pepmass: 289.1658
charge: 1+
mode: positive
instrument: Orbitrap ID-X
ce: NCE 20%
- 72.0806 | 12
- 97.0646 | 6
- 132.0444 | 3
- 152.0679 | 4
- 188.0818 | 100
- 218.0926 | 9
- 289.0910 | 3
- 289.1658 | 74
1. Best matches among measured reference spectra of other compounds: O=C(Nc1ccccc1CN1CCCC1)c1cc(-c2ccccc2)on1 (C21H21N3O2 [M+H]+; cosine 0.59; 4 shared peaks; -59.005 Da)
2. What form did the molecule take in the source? [M+H]+
3. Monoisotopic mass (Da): 288.1586
4. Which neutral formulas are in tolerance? C15H20N4O2 (-0.4 ppm), C15H28OS2 (+1.3 ppm), C10H21ClN8 (+2.6 ppm); 11 CHNOPSFCl formulas within 5 ppm
5. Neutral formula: C15H20N4O2
6. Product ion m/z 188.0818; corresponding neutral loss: C5H11NO
7. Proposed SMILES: CC1COCCN1CCNC(=O)c1cn2ccccc2n1
